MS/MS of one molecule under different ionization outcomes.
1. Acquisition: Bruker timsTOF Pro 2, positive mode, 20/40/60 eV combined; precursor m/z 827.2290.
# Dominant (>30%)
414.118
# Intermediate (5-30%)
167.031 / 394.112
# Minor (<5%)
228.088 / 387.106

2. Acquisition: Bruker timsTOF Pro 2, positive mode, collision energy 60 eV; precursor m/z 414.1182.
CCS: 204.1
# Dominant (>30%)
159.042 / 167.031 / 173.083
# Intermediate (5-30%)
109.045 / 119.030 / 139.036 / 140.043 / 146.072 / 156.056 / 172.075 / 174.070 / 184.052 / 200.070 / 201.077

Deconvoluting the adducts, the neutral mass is 413.1109 from 827.2290 as [2M+H]+, 413.1109 from 414.1182 as [M+H]+.
Formula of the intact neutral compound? C20H14F3N5O2
Assigned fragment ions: from the [2M+H]+ precursor, 414.118 C20H15F3N5O2+; 167.031 C9H5F2O+
Propose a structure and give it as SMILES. O=C(Cc1cccc(C(F)(F)F)c1)Nc1ccc(-n2ncc3c(=O)[nH]cnc32)cc1
